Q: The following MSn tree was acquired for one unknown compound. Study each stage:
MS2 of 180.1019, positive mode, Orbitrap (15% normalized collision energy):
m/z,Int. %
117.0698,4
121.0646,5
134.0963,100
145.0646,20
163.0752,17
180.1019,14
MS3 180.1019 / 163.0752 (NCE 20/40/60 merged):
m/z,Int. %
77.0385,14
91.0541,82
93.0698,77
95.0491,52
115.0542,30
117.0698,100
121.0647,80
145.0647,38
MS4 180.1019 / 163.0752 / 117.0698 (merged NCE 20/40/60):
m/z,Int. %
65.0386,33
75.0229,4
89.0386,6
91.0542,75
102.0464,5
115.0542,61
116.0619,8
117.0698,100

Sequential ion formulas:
C10H14NO2+, minus H3N gives C10H11O2+, minus CH2O2 gives C9H9+
Adduct	[M+H]+
Formula	C10H13NO2
Smiles	Cc1ccc(CC(N)C(=O)O)cc1
